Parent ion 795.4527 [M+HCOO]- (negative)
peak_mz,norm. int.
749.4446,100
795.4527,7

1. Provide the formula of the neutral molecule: C41H66O12
2. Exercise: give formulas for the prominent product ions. 749.4446 C41H65O12-
3. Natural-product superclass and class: Terpenoids; Triterpenoids
4. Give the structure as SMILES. CC1OC(OC2C(OC3CCC4(C)C(CCC5(C)C4CC=C4C6CC(C)(C)CCC6(C(=O)O)CCC45C)C3(C)CO)OCC(O)C2O)C(O)C(O)C1O
5. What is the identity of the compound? alpha-Hederin
6. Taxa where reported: Hedera helix, Kalopanax septemlobus, Hedera taurica, Acer pictum, among others
7. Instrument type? Orbitrap ID-X
8. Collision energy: NCE 15%
